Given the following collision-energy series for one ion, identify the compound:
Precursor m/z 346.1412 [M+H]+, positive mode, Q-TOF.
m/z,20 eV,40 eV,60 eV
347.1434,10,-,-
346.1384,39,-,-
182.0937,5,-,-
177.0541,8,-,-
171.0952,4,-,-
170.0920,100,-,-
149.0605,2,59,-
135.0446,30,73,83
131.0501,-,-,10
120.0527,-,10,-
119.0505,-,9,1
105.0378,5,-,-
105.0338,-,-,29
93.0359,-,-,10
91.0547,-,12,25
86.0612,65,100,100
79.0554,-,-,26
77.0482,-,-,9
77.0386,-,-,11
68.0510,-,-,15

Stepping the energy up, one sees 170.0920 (C7H12N3O2+) lose its lead to 86.0612 (C4H8NO+).
1. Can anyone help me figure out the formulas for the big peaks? 170.0920 C7H12N3O2+, 149.0605 C9H9O2+, 135.0446 C8H7O2+, 131.0501 C9H7O+, 105.0338 C7H5O+, 91.0547 C7H7+, 86.0612 C4H8NO+, 79.0554 C6H7+
2. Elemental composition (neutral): C17H19N3O5
3. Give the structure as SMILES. Cc1noc(C2CC(O)CN2C(=O)CCc2cccc3c2OCO3)n1
